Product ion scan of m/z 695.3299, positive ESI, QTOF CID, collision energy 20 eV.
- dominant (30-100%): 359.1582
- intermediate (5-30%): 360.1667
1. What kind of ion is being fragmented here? [2M+Na]+
2. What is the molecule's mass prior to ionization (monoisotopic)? 336.1699
3. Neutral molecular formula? C18H20N6O
